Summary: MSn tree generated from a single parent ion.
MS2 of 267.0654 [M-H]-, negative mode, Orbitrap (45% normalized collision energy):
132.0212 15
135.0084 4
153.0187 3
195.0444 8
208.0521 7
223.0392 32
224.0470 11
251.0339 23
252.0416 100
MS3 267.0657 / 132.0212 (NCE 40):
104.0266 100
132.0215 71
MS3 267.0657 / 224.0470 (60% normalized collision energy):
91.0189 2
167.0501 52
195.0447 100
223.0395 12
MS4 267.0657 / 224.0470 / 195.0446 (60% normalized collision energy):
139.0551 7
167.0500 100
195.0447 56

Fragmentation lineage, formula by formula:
C16H11O4-, minus C8H7O2 gives C8H4O2-
C16H11O4-, minus C2H3O gives C14H8O3-, minus CHO gives C13H7O2-
Neutral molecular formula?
C16H12O4
Class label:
O-methylated isoflavonoids
How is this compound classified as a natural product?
Shikimates and Phenylpropanoids / Isoflavonoids / Isoflavones
Structure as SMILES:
COc1ccc(-c2coc3cc(O)ccc3c2=O)cc1
What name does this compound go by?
formononetin
Natural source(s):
Trifolium pratense, Dalbergia odorifera, Sophora flavescens, Dalbergia spruceana and 139 more
